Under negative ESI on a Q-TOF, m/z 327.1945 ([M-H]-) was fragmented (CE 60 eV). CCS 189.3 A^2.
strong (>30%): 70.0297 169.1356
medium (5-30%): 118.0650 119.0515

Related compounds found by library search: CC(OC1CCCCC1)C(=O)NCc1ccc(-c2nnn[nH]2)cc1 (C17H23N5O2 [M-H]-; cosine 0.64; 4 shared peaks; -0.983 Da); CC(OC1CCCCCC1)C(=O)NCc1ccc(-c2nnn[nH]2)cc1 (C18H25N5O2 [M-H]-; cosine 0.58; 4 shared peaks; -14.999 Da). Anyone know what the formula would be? C17H24N6O. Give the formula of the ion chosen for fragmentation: C17H23N6O-. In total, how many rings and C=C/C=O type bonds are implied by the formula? 9. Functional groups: amide, tertiary amine, benzene ring. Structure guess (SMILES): CC(C(=O)NCc1ccc(-c2nnn[nH]2)cc1)N1CCCCCC1.
